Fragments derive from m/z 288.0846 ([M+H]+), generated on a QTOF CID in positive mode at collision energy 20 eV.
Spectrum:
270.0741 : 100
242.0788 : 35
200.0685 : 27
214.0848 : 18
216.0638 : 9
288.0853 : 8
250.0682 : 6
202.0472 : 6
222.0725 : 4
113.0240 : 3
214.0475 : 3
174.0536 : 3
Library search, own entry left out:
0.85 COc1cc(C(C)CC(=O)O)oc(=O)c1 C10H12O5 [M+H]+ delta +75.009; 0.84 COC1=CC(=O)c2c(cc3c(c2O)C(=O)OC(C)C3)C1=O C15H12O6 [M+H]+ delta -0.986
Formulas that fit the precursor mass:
C13H12F3NO3 (+1.4 ppm), C11H14F5NS (+2.1 ppm), C10H19ClFNO3S (+5.2 ppm), C6H9F4N7O2 (+6.8 ppm); 40 CHNOPSFCl formulas within 10 ppm
So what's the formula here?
C13H12F3NO3
Suggested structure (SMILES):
Cc1ccc(NC(=O)C2CC2C(=O)O)cc1C(F)(F)F
